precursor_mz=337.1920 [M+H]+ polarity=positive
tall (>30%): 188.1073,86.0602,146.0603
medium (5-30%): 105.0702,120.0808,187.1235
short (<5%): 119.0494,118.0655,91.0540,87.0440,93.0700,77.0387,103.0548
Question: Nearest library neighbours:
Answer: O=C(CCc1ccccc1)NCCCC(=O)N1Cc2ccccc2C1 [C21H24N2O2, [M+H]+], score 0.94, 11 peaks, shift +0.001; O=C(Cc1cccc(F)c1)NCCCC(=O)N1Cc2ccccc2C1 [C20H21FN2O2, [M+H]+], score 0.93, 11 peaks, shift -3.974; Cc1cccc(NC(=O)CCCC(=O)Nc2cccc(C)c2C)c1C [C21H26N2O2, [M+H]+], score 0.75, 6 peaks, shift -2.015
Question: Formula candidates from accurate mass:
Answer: C19H29O3P (-2.1 ppm), C20H29ClO2 (-2.6 ppm), C21H24N2O2 (+2.8 ppm), C13H29ClN6S (-4.7 ppm), C15H29ClN2O4 (+9.3 ppm); 31 CHNOPSFCl formulas within 10 ppm
Question: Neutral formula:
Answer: C21H24N2O2
Question: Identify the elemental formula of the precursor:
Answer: C21H25N2O2+
Question: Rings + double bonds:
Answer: 11
Question: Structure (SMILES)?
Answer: Cc1ccccc1CC(=O)NCCCC(=O)N1Cc2ccccc2C1
Question: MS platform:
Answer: Bruker timsTOF Pro 2
Question: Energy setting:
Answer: 40 eV
Question: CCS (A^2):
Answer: 187.3
